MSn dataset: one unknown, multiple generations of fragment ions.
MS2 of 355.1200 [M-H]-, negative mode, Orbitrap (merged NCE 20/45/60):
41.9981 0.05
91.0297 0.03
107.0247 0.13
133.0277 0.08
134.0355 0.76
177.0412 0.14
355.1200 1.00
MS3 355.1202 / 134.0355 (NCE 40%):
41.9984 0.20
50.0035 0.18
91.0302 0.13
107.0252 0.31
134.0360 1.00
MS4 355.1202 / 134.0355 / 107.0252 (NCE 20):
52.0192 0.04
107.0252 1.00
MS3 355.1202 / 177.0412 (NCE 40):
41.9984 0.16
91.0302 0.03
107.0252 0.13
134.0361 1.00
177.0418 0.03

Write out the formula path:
C21H15N4O2-, minus C15H11NO gives C6H4N3O-, minus CHN gives C5H3N2O-
C21H15N4O2-, minus C14H10 gives C7H5N4O2-
Formula: C21H16N4O2
Smiles: O=C(c1ccc2[nH]c(=O)[nH]c2n1)N1Cc2ccccc2-c2ccccc2C1
